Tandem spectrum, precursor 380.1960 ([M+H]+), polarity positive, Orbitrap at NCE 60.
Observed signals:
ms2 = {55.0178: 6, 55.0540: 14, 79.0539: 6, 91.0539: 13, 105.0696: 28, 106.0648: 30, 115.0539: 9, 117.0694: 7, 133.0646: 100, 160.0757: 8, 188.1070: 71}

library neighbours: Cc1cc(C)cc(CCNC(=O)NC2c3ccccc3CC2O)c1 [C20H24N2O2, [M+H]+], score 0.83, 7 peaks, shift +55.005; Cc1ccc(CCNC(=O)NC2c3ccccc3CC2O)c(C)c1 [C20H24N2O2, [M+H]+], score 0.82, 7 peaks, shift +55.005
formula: C22H25N3O3
fragments: 188.1070 C12H14NO+; 133.0646 C9H9O+; 106.0648 C7H8N+; 105.0696 C8H9+; 55.0540 C4H7+
smiles: C1(NC(=O)NCc2cccc(NC(=O)C3CCC3)c2)c2ccccc2CC1O
